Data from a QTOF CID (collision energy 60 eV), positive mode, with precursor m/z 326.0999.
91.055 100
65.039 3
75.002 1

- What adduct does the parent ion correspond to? [M+H]+
- Formulas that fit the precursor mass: C14H11N7O3 (+0.9 ppm), C9H14F3N7OS (-2.0 ppm), C14H19N3O2S2 (+2.3 ppm), C13H15F4NO4 (-3.4 ppm), C13H21ClFNO3S (+3.5 ppm); 62 CHNOPSFCl formulas within 10 ppm
- What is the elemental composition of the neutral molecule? C14H19N3O2S2
- Double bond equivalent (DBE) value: 7
- Any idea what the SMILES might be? CC(C)c1nnc(NS(=O)(=O)CC(C)c2ccccc2)s1
